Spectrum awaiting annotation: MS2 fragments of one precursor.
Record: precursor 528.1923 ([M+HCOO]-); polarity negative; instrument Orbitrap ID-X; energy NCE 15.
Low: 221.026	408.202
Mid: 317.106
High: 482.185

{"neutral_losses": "CH2O2 (formic acid from the adduct) to 482.185", "formula": "C24H29N5O4S", "class": "Benzene and substituted derivatives / Benzoic acids and derivatives", "smiles": "CCOC(=O)c1ccc(NC(=O)CSc2cc(N3CCC(C(=O)NC4CC4)CC3)ncn2)cc1", "name": "ETHYL 4-[2-({6-[4-(CYCLOPROPYLCARBAMOYL)PIPERIDIN-1-YL]PYRIMIDIN-4-YL}SULFANYL)ACETAMIDO]BENZOATE"}
